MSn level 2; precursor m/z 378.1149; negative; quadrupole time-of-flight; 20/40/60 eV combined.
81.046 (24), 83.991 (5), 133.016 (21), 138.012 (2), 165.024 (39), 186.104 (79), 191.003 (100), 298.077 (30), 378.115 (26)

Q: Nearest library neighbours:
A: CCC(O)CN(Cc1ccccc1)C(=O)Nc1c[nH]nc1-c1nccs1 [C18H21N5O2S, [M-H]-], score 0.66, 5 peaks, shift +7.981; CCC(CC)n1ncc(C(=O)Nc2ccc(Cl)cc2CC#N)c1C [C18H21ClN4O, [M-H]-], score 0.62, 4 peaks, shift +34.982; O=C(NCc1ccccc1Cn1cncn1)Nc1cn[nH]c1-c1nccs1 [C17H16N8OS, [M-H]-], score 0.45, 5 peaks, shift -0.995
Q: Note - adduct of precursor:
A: [M-H]-
Q: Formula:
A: C18H17N7OS
Q: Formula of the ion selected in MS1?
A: C18H16N7OS-
Q: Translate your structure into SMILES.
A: O=C(Nc1c[nH]nc1-c1nccs1)N(Cc1ccccc1)Cc1cc[nH]n1
